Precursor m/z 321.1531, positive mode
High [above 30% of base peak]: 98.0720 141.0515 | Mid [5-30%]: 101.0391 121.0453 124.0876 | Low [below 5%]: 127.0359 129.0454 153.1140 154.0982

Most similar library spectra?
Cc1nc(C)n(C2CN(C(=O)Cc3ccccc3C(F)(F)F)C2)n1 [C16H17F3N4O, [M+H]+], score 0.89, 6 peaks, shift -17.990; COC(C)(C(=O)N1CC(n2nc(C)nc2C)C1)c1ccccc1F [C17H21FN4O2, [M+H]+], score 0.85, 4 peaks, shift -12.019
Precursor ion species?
[M+H]+
Identify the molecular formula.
C16H18F2N4O
Q: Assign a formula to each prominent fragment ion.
141.0515 C8H7F2+; 121.0453 C8H6F+; 98.0720 C4H8N3+
Which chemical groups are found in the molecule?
amide; benzene ring; aryl fluoride
Q: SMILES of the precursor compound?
Cc1nc(C)n(C2CN(C(=O)C(C)c3c(F)cccc3F)C2)n1
Instrument:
Bruker timsTOF Pro 2
Which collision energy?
40 eV
Collision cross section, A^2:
177.8
